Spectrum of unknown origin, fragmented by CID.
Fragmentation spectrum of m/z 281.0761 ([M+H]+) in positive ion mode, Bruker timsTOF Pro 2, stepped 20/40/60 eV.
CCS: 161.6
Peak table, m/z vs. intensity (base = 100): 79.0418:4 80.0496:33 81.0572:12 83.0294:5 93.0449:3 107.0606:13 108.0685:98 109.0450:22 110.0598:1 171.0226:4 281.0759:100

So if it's [M+H]+, the molecule itself is 281.0761 - 1.0073 = 280.0688 Da.
43 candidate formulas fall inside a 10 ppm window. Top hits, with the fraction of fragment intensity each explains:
C11H7F3N6 +1.4 ppm, 100%
C10H14F2N2O3S -1.8 ppm, 100%
C13H13FN2O2S +2.3 ppm, 100%
C8H8F4N6O -2.7 ppm, 100%
C10H11F3N2O4 +6.2 ppm, 100%
Coverage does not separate C13H13FN2O2S from C11H7F3N6; the formula is C13H13FN2O2S (+2.3 ppm, RDBE 8).
Peak-by-peak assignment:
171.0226 C6H7N2O2S+, loss of C7H7F
109.0450 C7H6F+, loss of C6H8N2O2S; fluorobenzyl
108.0685 C6H8N2+, loss of C7H6FO2S
107.0606 C6H7N2+, loss of C7H7FO2S
93.0449 C5H5N2+, loss of C8H9FO2S
80.0496 C5H6N+, loss of C8H8FNO2S
79.0418 C5H5N+, loss of C8H9FNO2S
Cleaved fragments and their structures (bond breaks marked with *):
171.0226 *S(=O)(=O)Nc1ccncc1C
109.0450 *c1ccc(F)cc1C
108.0685 *Nc1ccncc1C
107.0606 *Nc1ccncc1C
Annotation: Cc1cnccc1NS(=O)(=O)c1ccc(F)cc1C, C13H13FN2O2S
